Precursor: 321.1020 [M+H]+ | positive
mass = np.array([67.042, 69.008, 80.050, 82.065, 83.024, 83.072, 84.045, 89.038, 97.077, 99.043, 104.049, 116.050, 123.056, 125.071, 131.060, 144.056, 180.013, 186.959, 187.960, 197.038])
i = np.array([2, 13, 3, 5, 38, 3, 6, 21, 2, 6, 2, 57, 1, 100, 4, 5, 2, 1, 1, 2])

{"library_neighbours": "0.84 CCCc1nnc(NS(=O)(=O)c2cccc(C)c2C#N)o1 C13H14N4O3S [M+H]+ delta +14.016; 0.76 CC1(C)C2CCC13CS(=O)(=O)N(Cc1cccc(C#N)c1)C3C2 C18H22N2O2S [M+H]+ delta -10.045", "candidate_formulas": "C14H16N4O3S (+1.3 ppm), C9H20O12 (-2.4 ppm), C16H14F2N2O3 (-7.9 ppm); 72 CHNOPSFCl formulas within 10 ppm", "formula": "C14H16N4O3S", "precursor_ion": "C14H17N4O3S+", "fragments": "125.071 C6H9N2O+; 116.050 C8H6N+; 89.038 C7H5+; 83.024 C3H3N2O+; 69.008 C2HN2O+", "smiles": "Cc1cccc(S(=O)(=O)Nc2nnc(CC(C)C)o2)c1C#N", "instrument": "Bruker timsTOF Pro 2", "collision_energy": "40 eV", "ccs": "171.2"}
